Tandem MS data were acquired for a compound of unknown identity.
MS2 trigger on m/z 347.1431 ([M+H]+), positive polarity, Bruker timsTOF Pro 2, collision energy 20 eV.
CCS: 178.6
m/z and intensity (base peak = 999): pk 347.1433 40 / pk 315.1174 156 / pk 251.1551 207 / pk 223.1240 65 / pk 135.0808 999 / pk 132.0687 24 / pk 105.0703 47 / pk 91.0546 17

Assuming [M+H]+, what neutral mass results? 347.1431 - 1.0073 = 346.1358 Da.
10 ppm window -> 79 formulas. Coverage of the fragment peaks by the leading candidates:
C13H17F3N6O2 -2.0 ppm, 100%
C18H22N2O3S +2.1 ppm, 100%
C10H18N8O6 +2.6 ppm, 100%
Fragment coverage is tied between C18H22N2O3S and C10H18N8O6; the assignment is C18H22N2O3S (+2.1 ppm, RDBE 9).
The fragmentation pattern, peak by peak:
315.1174 C17H19N2O2S+, loss of methanol (CH4O)
251.1551 C17H19N2+, loss of CH4O3S
223.1240 C15H15N2+, loss of C3H8O3S
135.0808 C9H11O+, loss of C9H12N2O2S
105.0703 C8H9+, loss of C10H14N2O3S
Suggested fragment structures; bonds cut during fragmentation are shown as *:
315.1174 *Cc1ccc(CNc2cccc(N3CCCS3(=O)=O)c2)cc1
135.0808 *Cc1ccc(COC)cc1
105.0703 *Cc1ccc(C*)cc1
It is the C18H22N2O3S compound drawn as COCc1ccc(CNc2cccc(N3CCCS3(=O)=O)c2)cc1.
